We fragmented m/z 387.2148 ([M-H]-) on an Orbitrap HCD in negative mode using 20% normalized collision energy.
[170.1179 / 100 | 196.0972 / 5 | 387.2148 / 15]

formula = C19H28N6O3
fragments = 196.0972 C10H14NO3-; 170.1179 C9H16NO2-
smiles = CC(NC(=O)NC(c1nccn1C)c1nccn1C)C1CC(C(=O)O)C1(C)C
